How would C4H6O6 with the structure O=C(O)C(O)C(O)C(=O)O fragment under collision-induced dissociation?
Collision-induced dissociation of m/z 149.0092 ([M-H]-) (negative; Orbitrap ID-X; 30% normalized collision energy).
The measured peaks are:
41.003(5%)[C2HO-] 43.019(25%)[C2H3O-] 44.998(9%)[CHO2-] 59.013(44%)[C2H3O2-] 72.993(100%)[C2HO3-] 75.008(10%)[C2H3O3-] 87.008(79%)[C3H3O3-] 103.003(5%)[C3H3O4-] 105.019(5%)[C3H5O4-] 149.009(17%)[C4H5O6-]
